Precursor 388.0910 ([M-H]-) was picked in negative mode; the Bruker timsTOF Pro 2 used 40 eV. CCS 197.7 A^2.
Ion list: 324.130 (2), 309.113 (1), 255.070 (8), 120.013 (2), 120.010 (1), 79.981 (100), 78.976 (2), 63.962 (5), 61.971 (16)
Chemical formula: C17H19N5O2S2. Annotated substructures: aniline nitrogen; sulfonamide; pyridine; pyrrolidine; thiophene; pyrimidine. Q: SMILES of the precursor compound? Cc1sc2nc(-c3cccnc3)nc(N3CCC(S(N)(=O)=O)C3)c2c1C. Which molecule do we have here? 1-[5,6-dimethyl-2-(pyridin-3-yl)thieno[2,3-d]pyrimidin-4-yl]pyrrolidine-3-sulfonamide.
